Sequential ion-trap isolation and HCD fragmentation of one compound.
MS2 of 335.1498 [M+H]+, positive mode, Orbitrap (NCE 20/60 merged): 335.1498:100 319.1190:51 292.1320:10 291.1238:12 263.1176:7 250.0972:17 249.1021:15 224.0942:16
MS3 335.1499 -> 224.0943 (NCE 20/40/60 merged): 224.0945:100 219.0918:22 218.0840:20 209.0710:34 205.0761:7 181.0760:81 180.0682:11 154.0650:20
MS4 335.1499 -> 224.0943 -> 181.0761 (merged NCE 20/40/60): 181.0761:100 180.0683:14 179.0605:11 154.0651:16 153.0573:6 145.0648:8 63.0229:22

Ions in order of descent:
C19H19N4O2+ -(C5H7N2O)-> C14H12N2O+ -(C2H3O)-> C12H9N2+
Give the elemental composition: C19H18N4O2. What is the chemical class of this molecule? Phenylbenzimidazoles. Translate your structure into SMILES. COc1ccc(-c2nc3ccc(C4=NNC(=O)CC4C)cc3[nH]2)cc1. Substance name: pimobendan.
